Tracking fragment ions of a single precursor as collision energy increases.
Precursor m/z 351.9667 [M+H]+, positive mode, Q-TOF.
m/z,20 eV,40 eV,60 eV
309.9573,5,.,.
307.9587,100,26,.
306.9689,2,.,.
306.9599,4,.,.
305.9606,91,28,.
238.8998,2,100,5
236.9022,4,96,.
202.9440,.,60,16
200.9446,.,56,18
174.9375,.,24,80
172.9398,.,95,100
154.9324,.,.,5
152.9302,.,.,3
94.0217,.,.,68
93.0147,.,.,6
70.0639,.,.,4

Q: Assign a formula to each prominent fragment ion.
305.9606 C10H10BrFNO2S+; 236.9022 C6H3BrFO2S+; 172.9398 C6H3BrF+; 94.0217 C6H3F+
Proposed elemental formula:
C11H11BrFNO4S
Structural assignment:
O=C(O)C1CCCN1S(=O)(=O)c1cccc(Br)c1F
